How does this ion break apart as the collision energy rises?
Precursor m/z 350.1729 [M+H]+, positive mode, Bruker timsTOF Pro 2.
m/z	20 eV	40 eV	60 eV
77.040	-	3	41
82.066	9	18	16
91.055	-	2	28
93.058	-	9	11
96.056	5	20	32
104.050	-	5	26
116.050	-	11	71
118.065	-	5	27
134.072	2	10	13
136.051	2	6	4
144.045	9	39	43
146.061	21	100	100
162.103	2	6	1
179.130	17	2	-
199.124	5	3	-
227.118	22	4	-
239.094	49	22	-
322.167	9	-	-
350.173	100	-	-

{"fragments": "239.094 C13H11N4O+; 179.130 C9H15N4+; 134.072 C7H8N3+; 96.056 C4H6N3+; 93.058 C6H7N+; 82.066 C5H8N+; 77.040 C6H5+", "formula": "C18H19N7O", "smiles": "O=C(c1cn(-c2ccccc2)nn1)N1CCC(Nc2cccnn2)CC1"}
